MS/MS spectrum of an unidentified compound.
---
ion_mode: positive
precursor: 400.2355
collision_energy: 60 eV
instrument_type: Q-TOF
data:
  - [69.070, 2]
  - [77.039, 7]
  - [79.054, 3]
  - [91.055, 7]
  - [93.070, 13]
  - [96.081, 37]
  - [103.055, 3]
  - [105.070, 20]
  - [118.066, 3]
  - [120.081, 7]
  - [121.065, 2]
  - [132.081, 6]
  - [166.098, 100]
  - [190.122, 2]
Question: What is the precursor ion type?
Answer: [M+H]+
Question: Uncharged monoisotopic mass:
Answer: 399.2270
Question: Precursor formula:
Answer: C21H30N5O3+
Question: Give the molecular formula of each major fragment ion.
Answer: 166.098 C8H12N3O+, 105.070 C8H9+, 93.070 C7H9+
Question: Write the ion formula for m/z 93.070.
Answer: C7H9+
Question: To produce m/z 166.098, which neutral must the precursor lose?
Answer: C13H18N2O2
Question: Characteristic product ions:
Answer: 91.055 = benzyl/tropylium, 77.039 = phenyl
Question: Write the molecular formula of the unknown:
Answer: C21H29N5O3
Question: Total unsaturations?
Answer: 10
Question: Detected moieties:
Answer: amide, tertiary amine, benzene ring, morpholine
Question: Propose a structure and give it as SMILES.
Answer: O=C(Cn1nc2n(c1=O)CCCCC2)NCc1ccccc1CN1CCOCC1
